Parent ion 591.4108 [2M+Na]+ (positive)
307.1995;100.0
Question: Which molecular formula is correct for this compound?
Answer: C15H28N2O3
Question: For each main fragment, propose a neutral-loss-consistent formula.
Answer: 307.1995 C15H28N2NaO3+
Question: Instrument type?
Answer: Bruker timsTOF Pro 2
Question: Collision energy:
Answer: 60 eV
Question: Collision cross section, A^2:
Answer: 253.3
